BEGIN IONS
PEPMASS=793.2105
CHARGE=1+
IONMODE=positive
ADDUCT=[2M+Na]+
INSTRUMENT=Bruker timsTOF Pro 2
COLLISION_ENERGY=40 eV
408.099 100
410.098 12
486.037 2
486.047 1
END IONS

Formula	C19H19N3O4S
